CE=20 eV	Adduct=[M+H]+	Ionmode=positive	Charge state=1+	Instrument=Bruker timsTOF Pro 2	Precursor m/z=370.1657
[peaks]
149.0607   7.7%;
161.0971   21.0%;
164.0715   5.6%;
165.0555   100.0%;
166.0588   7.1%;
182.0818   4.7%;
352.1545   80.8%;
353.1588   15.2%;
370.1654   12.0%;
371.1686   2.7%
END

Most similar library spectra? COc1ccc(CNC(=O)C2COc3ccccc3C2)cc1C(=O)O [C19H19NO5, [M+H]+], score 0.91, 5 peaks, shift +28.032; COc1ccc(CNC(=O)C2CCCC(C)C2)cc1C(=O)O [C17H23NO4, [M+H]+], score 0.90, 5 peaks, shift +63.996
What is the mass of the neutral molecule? 369.1576
Identify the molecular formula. C21H23NO5
What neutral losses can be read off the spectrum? H2O (water) to 352.1545
Deduced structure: c1(C(=O)O)cc(CNC(=O)C2(c3ccccc3)CCOCC2)ccc1OC
